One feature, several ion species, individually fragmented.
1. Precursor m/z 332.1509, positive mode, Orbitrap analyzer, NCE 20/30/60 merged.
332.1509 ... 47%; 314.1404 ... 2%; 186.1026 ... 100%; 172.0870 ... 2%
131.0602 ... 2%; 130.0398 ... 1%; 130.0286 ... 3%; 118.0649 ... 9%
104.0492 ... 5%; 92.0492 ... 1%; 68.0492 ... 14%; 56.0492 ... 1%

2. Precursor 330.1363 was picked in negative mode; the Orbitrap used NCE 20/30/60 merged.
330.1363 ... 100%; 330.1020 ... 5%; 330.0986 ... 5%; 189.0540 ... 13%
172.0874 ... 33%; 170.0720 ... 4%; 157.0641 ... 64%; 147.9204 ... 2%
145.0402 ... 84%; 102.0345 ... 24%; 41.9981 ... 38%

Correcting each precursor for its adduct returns 331.1436 from 332.1509 as [M+H]+, 331.1436 from 330.1363 as [M-H]-.
{"formula": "C19H17N5O", "fragments": "from the [M+H]+ precursor, 186.1026 C11H12N3+; 118.0649 C8H8N+; 104.0492 C7H6N+", "smiles": "Cn1c(CCNC(=O)c2cccc(C#N)c2)nnc1-c1ccccc1"}
